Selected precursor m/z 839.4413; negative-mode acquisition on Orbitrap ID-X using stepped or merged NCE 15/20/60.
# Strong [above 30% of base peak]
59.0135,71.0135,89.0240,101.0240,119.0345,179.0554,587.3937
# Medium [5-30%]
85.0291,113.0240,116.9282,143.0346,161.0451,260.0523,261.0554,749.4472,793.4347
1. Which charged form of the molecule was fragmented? [M+HCOO]-
2. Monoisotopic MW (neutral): 794.4453
3. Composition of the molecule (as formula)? C42H66O14
4. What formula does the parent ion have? C43H67O16-
5. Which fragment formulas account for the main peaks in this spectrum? 587.3937 C35H55O7-; 179.0554 C6H11O6-; 101.0240 C4H5O3-; 89.0240 C3H5O3-; 59.0135 C2H3O2-
6. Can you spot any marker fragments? 113.0240 = hexuronic-acid or hexose ring fragment, 59.0135 = acetate or sugar cross-ring ion
7. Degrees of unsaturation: 10
8. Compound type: Terpene glycosides
9. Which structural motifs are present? carboxylic acid, ester, alcohol, glycoside
10. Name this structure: Quinovic acid 3-O-(6-deoxy-beta-D-glucopyranoside) 28-O-beta-D-glucopyranosyl ester
11. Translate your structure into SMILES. CC1CCC2(C(=O)OC3OC(CO)C(O)C(O)C3O)CCC3(C(=O)O)C(=CCC4C5(C)CCC(OC6OC(C)C(O)C(O)C6O)C(C)(C)C5CCC43C)C2C1C
12. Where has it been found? Uncaria tomentosa, Tetraena coccinea, Sinoadina racemosa, Tetraena alba
